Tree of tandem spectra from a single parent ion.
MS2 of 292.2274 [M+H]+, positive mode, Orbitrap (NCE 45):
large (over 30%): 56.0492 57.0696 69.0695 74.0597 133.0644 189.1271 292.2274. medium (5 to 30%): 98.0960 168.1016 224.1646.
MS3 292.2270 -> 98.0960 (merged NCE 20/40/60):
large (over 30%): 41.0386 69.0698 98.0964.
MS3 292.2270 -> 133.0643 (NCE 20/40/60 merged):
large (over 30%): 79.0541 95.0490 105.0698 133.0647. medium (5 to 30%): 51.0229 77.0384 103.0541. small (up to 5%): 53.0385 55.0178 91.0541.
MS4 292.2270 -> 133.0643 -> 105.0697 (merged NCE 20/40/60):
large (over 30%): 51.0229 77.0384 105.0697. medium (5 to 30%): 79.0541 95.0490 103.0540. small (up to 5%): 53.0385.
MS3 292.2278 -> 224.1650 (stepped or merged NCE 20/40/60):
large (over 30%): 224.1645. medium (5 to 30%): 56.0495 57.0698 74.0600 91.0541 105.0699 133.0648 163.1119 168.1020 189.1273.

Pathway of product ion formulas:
C18H30NO2+ -(C12H18O2)-> C6H12N+
C18H30NO2+ -(C9H21NO)-> C9H9O+ -(CO)-> C8H9+
C18H30NO2+ -(C5H8)-> C13H22NO2+
Which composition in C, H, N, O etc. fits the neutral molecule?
C18H29NO2
Structural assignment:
C1CCCC1NCC(O)COc1ccc(C(C)(C)C)cc1
